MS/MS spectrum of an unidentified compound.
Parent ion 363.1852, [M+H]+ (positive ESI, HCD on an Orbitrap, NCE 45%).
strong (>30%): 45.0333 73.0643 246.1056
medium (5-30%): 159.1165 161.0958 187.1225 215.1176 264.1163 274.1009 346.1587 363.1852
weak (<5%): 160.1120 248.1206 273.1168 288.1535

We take [M+H]+, so the intact neutral weighs 363.1852 - 1.0073 = 362.1779 Da.
29 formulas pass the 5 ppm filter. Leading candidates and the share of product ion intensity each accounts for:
C9H28FN8O2PS +0.5 ppm, 100%
C18H26N4O2S +0.8 ppm, 100%
C16H28FN2O4P +2.4 ppm, 94%
C15H24F2N4O4 +3.8 ppm, 94%
Rather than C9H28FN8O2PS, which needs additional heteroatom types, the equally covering C18H26N4O2S is selected (+0.8 ppm, RDBE 8).
Fragment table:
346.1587 C18H24N3O2S+, loss of ammonia (H3N)
288.1535 C16H22N3S+, loss of C2H5NO2
274.1009 C14H16N3OS+, loss of C4H11NO
273.1168 C14H17N4S+, loss of C4H10O2
264.1163 C13H18N3OS+, loss of C5H9NO
246.1056 C13H16N3S+, loss of C5H11NO2
73.0643 C4H9O+, loss of C14H18N4OS
45.0333 C2H5O+, loss of C16H22N4OS
Confirmed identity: 2-[[5-(4-tert-butylphenyl)-4-(3-methoxypropyl)-1,2,4-triazol-3-yl]sulfanyl]acetamide, C18H26N4O2S, COCCCn1c(SCC(N)=O)nnc1-c1ccc(C(C)(C)C)cc1
